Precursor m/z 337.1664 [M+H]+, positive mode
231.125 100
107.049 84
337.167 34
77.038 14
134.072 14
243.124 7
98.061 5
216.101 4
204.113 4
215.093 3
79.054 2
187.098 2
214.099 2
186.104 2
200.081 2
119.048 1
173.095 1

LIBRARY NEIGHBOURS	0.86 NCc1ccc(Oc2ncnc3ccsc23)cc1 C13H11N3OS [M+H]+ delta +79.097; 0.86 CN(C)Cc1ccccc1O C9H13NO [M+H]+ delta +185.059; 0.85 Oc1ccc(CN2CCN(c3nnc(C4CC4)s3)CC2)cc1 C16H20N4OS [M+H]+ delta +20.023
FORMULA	C19H20N4O2
SMILES	CCc1cc(=O)[nH]c(-c2ccc(N(C)Cc3ccc(O)cc3)nc2)n1
INSTRUMENT	Bruker timsTOF Pro 2
COLLISION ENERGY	stepped 20/40/60 eV
CCS	186.3
